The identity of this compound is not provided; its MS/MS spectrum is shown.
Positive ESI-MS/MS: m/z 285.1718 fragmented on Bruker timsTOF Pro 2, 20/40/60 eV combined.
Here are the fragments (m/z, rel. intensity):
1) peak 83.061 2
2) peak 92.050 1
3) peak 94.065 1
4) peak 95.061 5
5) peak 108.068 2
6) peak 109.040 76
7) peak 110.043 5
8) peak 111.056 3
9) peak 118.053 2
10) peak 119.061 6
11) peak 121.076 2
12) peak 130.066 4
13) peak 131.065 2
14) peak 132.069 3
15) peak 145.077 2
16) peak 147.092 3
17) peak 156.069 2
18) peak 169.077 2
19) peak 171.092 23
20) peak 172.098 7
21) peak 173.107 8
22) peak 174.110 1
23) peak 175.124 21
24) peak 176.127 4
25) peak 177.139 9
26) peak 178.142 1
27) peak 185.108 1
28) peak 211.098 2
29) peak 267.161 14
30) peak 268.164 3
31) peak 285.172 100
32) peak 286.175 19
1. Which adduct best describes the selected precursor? [M+H]+
2. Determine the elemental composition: C16H20N4O
3. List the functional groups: amide, aniline nitrogen, benzene ring, piperidine, pyrazole
4. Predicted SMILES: Cc1cc(C(=O)Nc2ccccc2N2CCCCC2)[nH]n1
